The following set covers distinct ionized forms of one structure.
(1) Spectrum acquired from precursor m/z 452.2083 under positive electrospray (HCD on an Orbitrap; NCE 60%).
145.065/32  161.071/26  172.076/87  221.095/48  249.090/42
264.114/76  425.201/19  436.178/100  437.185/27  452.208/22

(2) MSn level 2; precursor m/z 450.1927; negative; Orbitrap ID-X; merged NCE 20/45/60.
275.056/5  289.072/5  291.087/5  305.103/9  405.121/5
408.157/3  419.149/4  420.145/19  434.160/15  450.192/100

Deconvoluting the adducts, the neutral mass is 451.2010 from 452.2083 as [M+H]+; 451.2000 from 450.1927 as [M-H]-.
FORMULA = C27H25N5O2
FRAGMENTS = from the [M+H]+ precursor, 437.185 C26H23N5O2+, 436.178 C26H22N5O2+, 264.114 C16H14N3O+, 172.076 C11H10NO+, 145.065 C10H9O+
SMILES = COc1ccc2c(Nc3cc(NC(=O)c4cccc(C(C)(C)C#N)c4)ccc3C)ncnc2c1
